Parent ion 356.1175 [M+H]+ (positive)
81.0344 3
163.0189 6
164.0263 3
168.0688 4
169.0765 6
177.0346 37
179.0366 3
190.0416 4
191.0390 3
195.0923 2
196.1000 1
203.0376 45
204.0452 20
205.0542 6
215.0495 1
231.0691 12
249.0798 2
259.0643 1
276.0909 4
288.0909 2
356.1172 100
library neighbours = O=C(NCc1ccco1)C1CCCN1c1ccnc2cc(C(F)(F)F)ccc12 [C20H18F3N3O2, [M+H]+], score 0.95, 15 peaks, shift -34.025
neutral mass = 355.1088
formula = C19H18ClN3O2
smiles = c1coc(CNC(=O)C2CCCN2c2ccnc3ccc(Cl)cc23)c1
name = 1-(6-chloroquinolin-4-yl)-N-[(furan-2-yl)methyl]pyrrolidine-2-carboxamide
instrument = Bruker timsTOF Pro 2
collision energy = 20/40/60 eV combined
ccs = 181.2
